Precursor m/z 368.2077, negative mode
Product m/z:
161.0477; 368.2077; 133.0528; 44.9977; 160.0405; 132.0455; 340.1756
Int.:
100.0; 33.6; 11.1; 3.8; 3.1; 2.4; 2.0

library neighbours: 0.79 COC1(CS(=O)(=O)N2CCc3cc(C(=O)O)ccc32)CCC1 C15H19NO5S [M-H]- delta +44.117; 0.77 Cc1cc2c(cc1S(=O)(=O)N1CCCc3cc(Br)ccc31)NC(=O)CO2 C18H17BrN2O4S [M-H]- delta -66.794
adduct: [M-H]-
candidate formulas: C15H27F4N5O (-0.5 ppm), C20H27N5O2 (-4.1 ppm), C11H29FN9O2P (-4.4 ppm); 17 CHNOPSFCl formulas within 5 ppm
formula: C20H27N5O2
fragments: 160.0405 C9H6NO2-
class: Quinolones and derivatives
groups: lactam; benzene ring
smiles: O=C1CCc2cc(OCCCCc3nnnn3C3CCCCC3)ccc2N1
name: cilostazol
instrument: Orbitrap ID-X
collision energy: merged NCE 20/30/60
